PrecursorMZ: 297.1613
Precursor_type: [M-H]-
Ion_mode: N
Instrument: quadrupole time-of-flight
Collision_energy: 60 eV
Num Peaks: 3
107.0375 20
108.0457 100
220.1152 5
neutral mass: 298.1681
precursor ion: C18H21N2O2-
formula: C18H22N2O2
rdbe: 9
smiles: Cc1ccc(C)c(C(C)N(C)C(=O)c2c[nH]c(C)cc2=O)c1
